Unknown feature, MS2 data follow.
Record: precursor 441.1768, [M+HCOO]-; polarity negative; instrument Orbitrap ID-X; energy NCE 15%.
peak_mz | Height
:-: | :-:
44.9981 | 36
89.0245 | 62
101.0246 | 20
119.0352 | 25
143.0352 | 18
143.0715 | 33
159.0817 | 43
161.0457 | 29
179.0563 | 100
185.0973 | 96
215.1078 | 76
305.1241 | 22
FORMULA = C20H28O8
NAME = Lobetyolin
SMILES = CC=CC#CC#CC(O)C(C=CCCCO)OC1OC(CO)C(O)C(O)C1O
MAIN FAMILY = Campanulaceae
